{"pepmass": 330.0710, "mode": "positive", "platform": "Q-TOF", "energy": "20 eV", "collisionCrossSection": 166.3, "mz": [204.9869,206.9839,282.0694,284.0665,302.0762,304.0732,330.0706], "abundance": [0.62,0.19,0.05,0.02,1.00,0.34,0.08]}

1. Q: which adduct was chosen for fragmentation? [M+H-NH3]+
2. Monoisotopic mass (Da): 346.0896
3. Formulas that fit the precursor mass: C15H17ClF2N2O3 (+2.0 ppm), C15H14N4O6 (-3.1 ppm), C20H20Cl2O (+3.3 ppm), C19H14N4OS (+4.2 ppm); 101 CHNOPSFCl formulas within 10 ppm
4. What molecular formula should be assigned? C15H17ClF2N2O3
5. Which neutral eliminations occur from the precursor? CO (carbon monoxide) to 302.0762
6. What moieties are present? amide; benzene ring; aryl chloride
7. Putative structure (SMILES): C1(C(N)=O)(N(C)C(=O)c2cc(Cl)ccc2OC(F)F)CCCC1
8. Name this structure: N-(1-carbamoylcyclopentyl)-5-chloro-2-(difluoromethoxy)-N-methylbenzamide
